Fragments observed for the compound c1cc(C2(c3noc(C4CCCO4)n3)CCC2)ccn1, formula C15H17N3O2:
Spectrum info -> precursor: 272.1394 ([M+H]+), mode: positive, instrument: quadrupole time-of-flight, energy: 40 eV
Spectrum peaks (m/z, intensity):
104.0500; 2
131.0613; 100
146.0720; 13
147.0563; 4
244.1086; 43
Collision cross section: 170.2
